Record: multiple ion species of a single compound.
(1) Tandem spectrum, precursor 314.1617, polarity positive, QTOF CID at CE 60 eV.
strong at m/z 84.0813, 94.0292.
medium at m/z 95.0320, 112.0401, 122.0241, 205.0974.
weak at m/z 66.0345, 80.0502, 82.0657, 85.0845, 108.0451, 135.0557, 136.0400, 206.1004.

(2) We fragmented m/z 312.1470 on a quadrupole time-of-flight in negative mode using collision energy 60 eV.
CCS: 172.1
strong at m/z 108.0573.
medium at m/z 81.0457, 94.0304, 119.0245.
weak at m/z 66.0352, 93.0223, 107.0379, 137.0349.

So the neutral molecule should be 313.1544 from 314.1617 as [M+H]+; 313.1543 from 312.1470 as [M-H]-.
{"formula": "C16H19N5O2", "fragments": "from the [M+H]+ precursor, 205.0974 C11H13N2O2+; 122.0241 C6H4NO2+; 94.0292 C5H4NO+; 84.0813 C5H10N+; 82.0657 C5H8N+", "smiles": "c1cnc(C(=O)N2CCCC2Cn2cc(C3CC3)nn2)c(O)c1", "name": "2-[(2S)-2-[(4-cyclopropyl-1H-1,2,3-triazol-1-yl)methyl]pyrrolidine-1-carbonyl]pyridin-3-ol"}
